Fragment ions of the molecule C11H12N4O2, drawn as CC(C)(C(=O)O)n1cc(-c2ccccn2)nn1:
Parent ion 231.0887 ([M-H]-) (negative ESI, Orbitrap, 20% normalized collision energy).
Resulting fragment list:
m/z | relative abundance | Ion
:-: | :-: | :-:
118.066 | 757 | 
145.051 | 121 | C7H5N4-
159.092 | 999 | 
231.088 | 68 | C11H11N4O2-
